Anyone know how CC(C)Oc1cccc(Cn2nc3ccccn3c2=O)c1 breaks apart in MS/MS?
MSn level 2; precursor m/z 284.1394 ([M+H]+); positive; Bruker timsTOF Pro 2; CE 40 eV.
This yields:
77.0391 14 C6H5+
78.0345 4
79.0549 8 C6H7+
107.0494 100 C7H7O+
149.0966 8 C10H13O+
Collision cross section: 237.7
